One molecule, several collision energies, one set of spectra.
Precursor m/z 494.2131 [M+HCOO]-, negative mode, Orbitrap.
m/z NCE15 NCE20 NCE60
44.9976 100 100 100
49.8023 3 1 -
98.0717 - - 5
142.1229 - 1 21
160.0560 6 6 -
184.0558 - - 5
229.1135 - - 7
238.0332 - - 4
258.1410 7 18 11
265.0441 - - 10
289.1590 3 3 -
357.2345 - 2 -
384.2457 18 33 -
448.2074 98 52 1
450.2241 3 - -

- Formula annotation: C23H32FN3O3S
- Best-matching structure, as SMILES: CCCC(CCC)C(=O)N1CCCN(C2=NS(=O)(=O)C(c3ccc(F)cc3)=C2C)CC1
- Compound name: 1-{4-[5-(4-FLUOROPHENYL)-4-METHYL-1,1-DIOXIDO-3-ISOTHIAZOLYL]-1,4-DIAZEPAN-1-YL}-2-PROPYL-1-PENTANONE
